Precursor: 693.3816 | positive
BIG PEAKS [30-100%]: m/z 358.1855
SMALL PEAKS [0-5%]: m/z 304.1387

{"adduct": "[2M+Na]+", "neutral_mass": "335.1957", "formula": "C16H25N5O3", "smiles": "O=C(COCC1CC1)Nc1ncn(CC(=O)N2CCCCCC2)n1", "instrument": "Bruker timsTOF Pro 2", "collision_energy": "60 eV", "ccs": "267.8"}
